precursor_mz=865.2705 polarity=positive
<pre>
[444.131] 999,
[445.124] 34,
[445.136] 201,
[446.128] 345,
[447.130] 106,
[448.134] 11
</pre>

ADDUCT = [2M+Na]+
FORMULA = C20H24ClN3O5
PRECURSOR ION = C40H48Cl2N6NaO10+
INSTRUMENT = Bruker timsTOF Pro 2
COLLISION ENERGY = 40 eV
CCS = 276.1
